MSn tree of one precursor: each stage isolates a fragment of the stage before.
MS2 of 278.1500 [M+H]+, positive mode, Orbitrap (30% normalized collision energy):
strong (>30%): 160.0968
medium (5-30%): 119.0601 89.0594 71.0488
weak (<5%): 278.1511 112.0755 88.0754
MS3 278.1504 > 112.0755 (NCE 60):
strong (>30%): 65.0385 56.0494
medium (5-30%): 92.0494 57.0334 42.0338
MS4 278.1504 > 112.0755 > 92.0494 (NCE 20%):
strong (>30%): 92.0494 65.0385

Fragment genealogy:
C14H20N3O3+ -(C8H10N2O2)-> C6H10NO+ -(H4O)-> C6H6N+
1. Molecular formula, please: C14H19N3O3
2. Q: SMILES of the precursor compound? CC(O)C(=O)NC(C)(CO)Cn1cnc2ccccc21
